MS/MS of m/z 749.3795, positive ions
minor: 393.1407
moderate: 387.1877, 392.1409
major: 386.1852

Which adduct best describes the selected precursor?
[2M+Na]+
Which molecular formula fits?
C22H25N3O2
MS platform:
Bruker timsTOF Pro 2
Which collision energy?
20 eV
CCS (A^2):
266.0
